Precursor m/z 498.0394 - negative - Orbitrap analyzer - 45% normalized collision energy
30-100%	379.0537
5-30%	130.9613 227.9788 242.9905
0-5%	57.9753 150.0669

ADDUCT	[M-H]-
FORMULA	C18H21N5O4S4
SMILES	CCSc1nnc(NC(=O)C2CCN(S(=O)(=O)c3ccc4c(c3)sc(=O)n4C)CC2)s1
